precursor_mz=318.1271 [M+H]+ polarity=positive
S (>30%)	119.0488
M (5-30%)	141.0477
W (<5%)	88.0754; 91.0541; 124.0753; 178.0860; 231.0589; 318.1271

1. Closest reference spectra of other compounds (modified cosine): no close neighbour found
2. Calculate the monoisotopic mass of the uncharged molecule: 317.1198
3. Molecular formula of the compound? C16H19N3O2S
4. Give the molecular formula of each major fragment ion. 231.0589 C12H11N2OS+, 141.0477 C6H9N2S+, 119.0488 C8H7O+
5. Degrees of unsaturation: 9
6. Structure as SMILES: Cc1cccc(C(=O)Nc2ncc(CN3CCOCC3)s2)c1
7. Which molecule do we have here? 3-methyl-N-[5-(4-morpholinylmethyl)-1,3-thiazol-2-yl]benzamide
8. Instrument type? Orbitrap ID-X
9. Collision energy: 30% (normalized)
